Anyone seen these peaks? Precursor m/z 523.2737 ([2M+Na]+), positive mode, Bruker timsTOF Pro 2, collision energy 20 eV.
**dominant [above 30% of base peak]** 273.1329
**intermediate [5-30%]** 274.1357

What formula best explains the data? C12H18N4O2.
